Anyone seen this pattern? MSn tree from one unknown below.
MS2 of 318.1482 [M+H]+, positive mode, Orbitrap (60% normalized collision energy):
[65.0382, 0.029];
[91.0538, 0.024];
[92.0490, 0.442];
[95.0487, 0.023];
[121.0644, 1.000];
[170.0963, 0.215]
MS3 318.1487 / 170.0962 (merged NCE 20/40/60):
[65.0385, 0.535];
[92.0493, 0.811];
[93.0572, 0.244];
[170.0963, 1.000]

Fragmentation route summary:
C21H20NO2+, minus C9H8O2 gives C12H12N+
1. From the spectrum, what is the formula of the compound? C21H19NO2
2. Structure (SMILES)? COc1ccc(CC(=O)N(c2ccccc2)c2ccccc2)cc1
